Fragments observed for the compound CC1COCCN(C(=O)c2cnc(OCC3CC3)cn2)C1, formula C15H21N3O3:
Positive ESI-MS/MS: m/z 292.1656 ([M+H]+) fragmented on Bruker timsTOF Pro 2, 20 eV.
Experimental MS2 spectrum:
m/z	116.108	123.020	166.061	177.066	195.077	238.119	292.166
Relative intensity	2	8	3	36	3	100	38
